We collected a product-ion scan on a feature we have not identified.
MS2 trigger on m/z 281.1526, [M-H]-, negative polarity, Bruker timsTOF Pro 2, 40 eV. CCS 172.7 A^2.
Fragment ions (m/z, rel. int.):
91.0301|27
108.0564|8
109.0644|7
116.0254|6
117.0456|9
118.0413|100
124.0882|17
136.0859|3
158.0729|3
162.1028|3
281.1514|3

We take [M-H]-, so the intact neutral weighs 281.1526 + 1.0073 = 282.1599 Da.
Candidate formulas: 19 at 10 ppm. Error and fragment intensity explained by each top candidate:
C12H19FN6O -2.0 ppm, 99%
C15H18N6 +2.1 ppm, 99%
C12H22N6S -9.9 ppm, 99%
Candidate C15H18N6 preferred (+2.1 ppm, RDBE 10); candidates such as C12H22N6S achieve the same coverage only with more heteroatom kinds.
Which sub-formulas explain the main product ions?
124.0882 C6H10N3-, loss of C9H7N3
118.0413 C6H4N3-, loss of C9H13N3
117.0456 C7H5N2-, loss of C8H12N4
116.0254 C6H2N3-, loss of C9H15N3
109.0644 C5H7N3-, loss of C10H10N3
108.0564 C5H6N3-, loss of C10H11N3
91.0301 C5H3N2-, loss of C10H14N4
This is 6-{[3-(propan-2-yl)-5H,6H,7H,8H-[1,2,4]triazolo[4,3-a]pyridin-6-yl]amino}pyridine-3-carbonitrile (C15H18N6): CC(C)c1nnc2n1CC(Nc1ccc(C#N)cn1)CC2
